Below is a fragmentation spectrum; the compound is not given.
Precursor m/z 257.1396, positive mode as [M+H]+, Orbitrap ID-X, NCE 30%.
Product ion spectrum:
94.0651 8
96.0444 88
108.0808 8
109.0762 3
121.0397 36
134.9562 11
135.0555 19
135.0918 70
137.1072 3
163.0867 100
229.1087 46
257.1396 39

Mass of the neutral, [M+H]+ basis: 257.1396 - 1.0073 = 256.1323 Da
7 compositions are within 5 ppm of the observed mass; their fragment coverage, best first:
C14H16N4O -0.3 ppm, 97%
C11H17FN4O2 -4.8 ppm, 85%
C6H18ClFN8 -1.5 ppm, 63%
C10H21FO6 +0.4 ppm, 12%
C14H24S2 +1.5 ppm, 12%
Top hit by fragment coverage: C14H16N4O [-0.3 ppm, RDBE 9]
Annotated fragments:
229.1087 C12H13N4O+, loss of ethylene (C2H4)
163.0867 C9H11N2O+, loss of C5H6N2
135.0918 C8H11N2+, loss of C6H6N2O
135.0555 C7H7N2O+, loss of C7H10N2
121.0397 C6H5N2O+, loss of C8H12N2
109.0762 C6H9N2+, loss of C8H8N2O
Identified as Cn1ncc(C2CCC2)c1C(=O)Nc1ccncc1 (molecular formula C14H16N4O).
Exact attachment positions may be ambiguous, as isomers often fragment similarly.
